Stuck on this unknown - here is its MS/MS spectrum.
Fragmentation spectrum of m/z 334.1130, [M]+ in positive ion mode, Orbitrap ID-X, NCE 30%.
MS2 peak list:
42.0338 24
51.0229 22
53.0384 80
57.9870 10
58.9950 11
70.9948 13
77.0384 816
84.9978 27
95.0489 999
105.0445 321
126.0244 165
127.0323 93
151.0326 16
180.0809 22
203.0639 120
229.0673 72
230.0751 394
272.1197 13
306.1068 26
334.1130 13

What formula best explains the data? C18H16N5S+
Substructure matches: benzene ring, thiazole
Structural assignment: Cc1nc(-[n+]2nc(-c3ccccc3)nn2-c2ccccc2)sc1C
Identify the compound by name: Thiazolyl Blue cation
